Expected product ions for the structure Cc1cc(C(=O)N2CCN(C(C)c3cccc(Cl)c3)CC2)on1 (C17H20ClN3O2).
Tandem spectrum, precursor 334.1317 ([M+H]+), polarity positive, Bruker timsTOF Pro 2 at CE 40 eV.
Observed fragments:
139.0318;100% C8H8Cl+|103.0550;75% C8H7+|153.0668;42% C7H9N2O2+|82.0289;19% C4H4NO+|110.0246;12% C5H4NO2+|196.1088;12% C9H14N3O2+|77.0387;11% C6H5+|179.0823;9% C9H11N2O2+|72.0448;6% C3H6NO+|98.0605;4% C5H8NO+|113.0722;4% C5H9N2O+
